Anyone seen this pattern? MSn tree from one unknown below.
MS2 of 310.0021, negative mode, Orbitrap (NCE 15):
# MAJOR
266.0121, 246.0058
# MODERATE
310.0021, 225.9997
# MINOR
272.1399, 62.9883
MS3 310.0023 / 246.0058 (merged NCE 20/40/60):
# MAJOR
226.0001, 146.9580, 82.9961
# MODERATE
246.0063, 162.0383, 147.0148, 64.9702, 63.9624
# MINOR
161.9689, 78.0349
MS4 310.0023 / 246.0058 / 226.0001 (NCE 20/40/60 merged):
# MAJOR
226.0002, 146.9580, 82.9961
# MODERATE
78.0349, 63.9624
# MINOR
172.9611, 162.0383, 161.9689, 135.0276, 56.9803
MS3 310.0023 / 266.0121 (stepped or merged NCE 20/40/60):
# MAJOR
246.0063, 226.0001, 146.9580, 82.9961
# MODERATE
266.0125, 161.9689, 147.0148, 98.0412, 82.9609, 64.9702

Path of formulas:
C10H10F2NO4S2-, minus CHFO2 gives C9H9FNO2S2-, minus FH gives C9H8NO2S2-
C10H10F2NO4S2-, minus CO2 gives C9H10F2NO2S2-
Adduct	[M-H]-
Formula	C10H11F2NO4S2
Smiles	c1(S(=O)(=O)N2CCC(F)(F)C(C(=O)O)C2)ccsc1
